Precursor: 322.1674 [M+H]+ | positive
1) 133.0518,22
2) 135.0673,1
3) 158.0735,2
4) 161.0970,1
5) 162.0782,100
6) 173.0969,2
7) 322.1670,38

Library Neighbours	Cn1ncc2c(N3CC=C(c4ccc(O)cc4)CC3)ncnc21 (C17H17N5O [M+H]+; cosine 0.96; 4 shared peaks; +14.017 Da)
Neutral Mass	321.1590
Formula	C18H19N5O
Fragments	162.0782 C7H8N5+, 133.0518 C6H5N4+
Groups	methoxy; benzene ring; pyrazole; pyrimidine
Smiles	COc1cccc(C2=CCN(c3ncnc4c3cnn4C)CC2)c1
Name	4-(3-methoxyphenyl)-1-{1-methyl-1H-pyrazolo[3,4-d]pyrimidin-4-yl}-1,2,3,6-tetrahydropyridine
Instrument	Bruker timsTOF Pro 2
Collision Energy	20/40/60 eV combined
Ccs	182.7
